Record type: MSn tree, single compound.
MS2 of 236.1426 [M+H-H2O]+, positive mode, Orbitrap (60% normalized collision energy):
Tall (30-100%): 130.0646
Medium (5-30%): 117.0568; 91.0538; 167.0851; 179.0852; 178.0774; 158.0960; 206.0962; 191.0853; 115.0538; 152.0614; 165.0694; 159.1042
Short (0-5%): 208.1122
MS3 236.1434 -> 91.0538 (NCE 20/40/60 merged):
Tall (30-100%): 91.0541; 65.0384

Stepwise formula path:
C17H18N+ -(C10H11N)-> C7H7+
1. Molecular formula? C17H19NO
2. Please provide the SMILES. OC(c1ccccc1)(c1ccccc1)C1CCCN1
